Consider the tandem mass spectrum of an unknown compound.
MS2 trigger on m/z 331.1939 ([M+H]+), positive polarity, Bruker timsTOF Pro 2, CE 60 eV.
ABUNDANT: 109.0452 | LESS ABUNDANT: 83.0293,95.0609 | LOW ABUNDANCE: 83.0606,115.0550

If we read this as [M+H]+, the neutral should be 331.1939 - 1.0073 = 330.1866 Da.
Of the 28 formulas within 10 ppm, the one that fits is C18H23FN4O (+3.1 ppm, RDBE 9).
Reading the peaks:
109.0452 C7H6F+, loss of C11H18N4O; fluorobenzyl
95.0609 C5H7N2+, loss of C13H17FN2O
83.0606 C4H7N2+, loss of C14H17FN2O
Parts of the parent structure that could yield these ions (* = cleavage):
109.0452 *C(*)c1ccc(F)cc1
95.0609 *Cc1cnn(C)c1
83.0606 *c1cnn(C)c1
The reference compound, C1CC(C(NC(=O)N(C)Cc2cnn(C)c2)c2ccc(F)cc2)C1, has the formula C18H23FN4O.
